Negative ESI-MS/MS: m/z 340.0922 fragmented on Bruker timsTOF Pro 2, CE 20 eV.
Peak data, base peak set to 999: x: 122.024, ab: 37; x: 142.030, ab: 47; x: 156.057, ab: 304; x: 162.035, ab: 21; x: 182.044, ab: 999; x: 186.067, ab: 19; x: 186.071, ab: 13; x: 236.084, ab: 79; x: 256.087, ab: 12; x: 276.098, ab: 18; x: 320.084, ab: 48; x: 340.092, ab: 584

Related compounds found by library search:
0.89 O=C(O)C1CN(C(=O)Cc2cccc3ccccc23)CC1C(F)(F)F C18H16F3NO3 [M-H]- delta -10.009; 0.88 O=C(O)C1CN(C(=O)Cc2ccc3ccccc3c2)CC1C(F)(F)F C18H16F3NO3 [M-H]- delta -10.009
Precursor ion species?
[M-H]-
What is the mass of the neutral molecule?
341.0987
Formula:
C15H14F3N3O3
Which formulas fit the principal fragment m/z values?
320.084 C15H12F2N3O3-, 182.044 C6H7F3NO2-, 156.057 C9H6N3-, 142.030 C9H4NO-, 122.024 C6H4NO2-
List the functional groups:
carboxylic acid; amide; pyridine; pyrrolidine; imidazole; trifluoromethyl
2D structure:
O=C(O)C1CN(C(=O)Cc2cn3ccccc3n2)CC1C(F)(F)F
Can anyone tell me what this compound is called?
(3S,4S)-1-(2-{imidazo[1,2-a]pyridin-2-yl}acetyl)-4-(trifluoromethyl)pyrrolidine-3-carboxylic acid
